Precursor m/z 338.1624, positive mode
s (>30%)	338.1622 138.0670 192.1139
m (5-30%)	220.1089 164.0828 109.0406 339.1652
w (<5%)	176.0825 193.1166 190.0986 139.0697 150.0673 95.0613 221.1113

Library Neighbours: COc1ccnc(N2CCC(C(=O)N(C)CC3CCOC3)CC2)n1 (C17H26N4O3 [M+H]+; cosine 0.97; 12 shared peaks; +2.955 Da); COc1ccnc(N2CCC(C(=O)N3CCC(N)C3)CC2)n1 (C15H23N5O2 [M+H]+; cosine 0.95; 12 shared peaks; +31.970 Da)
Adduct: [M+H]+
Neutral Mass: 337.1539
Formula: C18H19N5O2
Precursor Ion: C18H20N5O2+
Smiles: COc1ccnc(N2CCC(c3nc(-c4ccccc4)no3)CC2)n1
Name: 4-methoxy-2-[4-(3-phenyl-1,2,4-oxadiazol-5-yl)piperidin-1-yl]pyrimidine
Instrument: Bruker timsTOF Pro 2
Collision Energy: stepped 20/40/60 eV
Ccs: 174.9
